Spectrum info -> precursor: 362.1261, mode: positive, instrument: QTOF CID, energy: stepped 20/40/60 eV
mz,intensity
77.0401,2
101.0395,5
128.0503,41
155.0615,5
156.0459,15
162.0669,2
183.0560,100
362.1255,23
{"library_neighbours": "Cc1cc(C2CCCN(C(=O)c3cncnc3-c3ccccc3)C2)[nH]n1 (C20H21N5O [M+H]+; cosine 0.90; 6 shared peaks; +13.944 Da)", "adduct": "[M+H]+", "candidate_formulas": "C14H18F3N5OS (+1.1 ppm), C15H23NO7S (-1.9 ppm), C19H15N5O3 (+3.7 ppm), C13H16N9O2P (+6.6 ppm); 85 CHNOPSFCl formulas within 10 ppm", "formula": "C19H15N5O3", "precursor_ion": "C19H16N5O3+", "smiles": "O=C(OCCn1nc2ccccn2c1=O)c1ccccc1-c1cncnc1"}
